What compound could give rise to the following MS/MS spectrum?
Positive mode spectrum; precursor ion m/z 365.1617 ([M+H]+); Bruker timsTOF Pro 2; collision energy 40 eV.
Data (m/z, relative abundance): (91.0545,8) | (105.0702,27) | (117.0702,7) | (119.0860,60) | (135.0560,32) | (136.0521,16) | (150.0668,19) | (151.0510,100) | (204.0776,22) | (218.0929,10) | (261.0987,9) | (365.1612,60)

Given [M+H]+, one obtains M = 365.1617 - 1.0073 = 364.1544 Da.
Entry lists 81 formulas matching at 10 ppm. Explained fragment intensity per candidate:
C17H21FN4O4 -0.7 ppm, 100%
C20H20N4O3 +2.4 ppm, 100%
C12H25ClN8OS -4.5 ppm, 100%
Coverage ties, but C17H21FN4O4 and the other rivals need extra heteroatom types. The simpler C20H20N4O3 is right (+2.4 ppm; RDBE 13).
Can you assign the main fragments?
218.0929 C11H12N3O2+, loss of C9H9NO
204.0776 C10H10N3O2+, loss of C10H11NO
151.0510 C7H7N2O2+, loss of C13H14N2O
150.0668 C7H8N3O+, loss of C13H13NO2
136.0521 C6H6N3O+, loss of C14H15NO2
119.0860 C9H11+, loss of C11H10N4O3
105.0702 C8H9+, loss of C12H12N4O3
Solution: 4-[3-(2-methoxypyridin-4-yl)-1,2,4-oxadiazol-5-yl]-1-(2-phenylethyl)pyrrolidin-2-one (C20H20N4O3), SMILES COc1cc(-c2noc(C3CC(=O)N(CCc4ccccc4)C3)n2)ccn1.
